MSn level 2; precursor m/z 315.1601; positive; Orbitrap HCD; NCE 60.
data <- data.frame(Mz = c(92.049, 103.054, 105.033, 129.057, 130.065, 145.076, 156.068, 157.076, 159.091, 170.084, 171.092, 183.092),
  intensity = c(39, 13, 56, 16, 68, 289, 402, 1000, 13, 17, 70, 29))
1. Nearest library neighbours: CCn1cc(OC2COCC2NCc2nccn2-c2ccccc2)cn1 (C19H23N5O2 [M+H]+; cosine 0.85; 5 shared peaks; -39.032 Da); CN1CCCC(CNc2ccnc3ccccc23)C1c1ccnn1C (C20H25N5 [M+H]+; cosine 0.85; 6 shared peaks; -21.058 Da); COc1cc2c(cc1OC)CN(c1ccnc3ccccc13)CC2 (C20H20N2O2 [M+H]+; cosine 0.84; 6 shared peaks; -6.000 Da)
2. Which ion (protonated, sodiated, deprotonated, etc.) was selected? [M+H]+
3. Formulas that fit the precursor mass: C13H28Cl2N2O2 (+0.1 ppm), C20H18N4 (-1.0 ppm), C11H27ClN4O2S (-4.8 ppm); 19 CHNOPSFCl formulas within 5 ppm
4. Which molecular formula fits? C20H18N4
5. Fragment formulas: 171.092 C11H11N2+; 157.076 C10H9N2+; 156.068 C10H8N2+; 145.076 C9H9N2+; 130.065 C9H8N+
6. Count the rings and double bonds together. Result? 14
7. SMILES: Cc1nc2ccccc2n1C1CN(c2ccnc3ccccc23)C1
